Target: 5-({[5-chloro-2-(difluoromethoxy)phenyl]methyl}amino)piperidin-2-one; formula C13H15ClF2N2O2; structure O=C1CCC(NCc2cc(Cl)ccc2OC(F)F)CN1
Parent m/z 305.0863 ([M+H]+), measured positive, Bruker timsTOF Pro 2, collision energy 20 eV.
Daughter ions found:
98.0604 <7>
125.0712 <20>
143.0062 <6>
168.0217 <14>
191.0075 <100>
265.0743 <50>
288.0603 <20>
305.0872 <10>
CCS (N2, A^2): 182.6
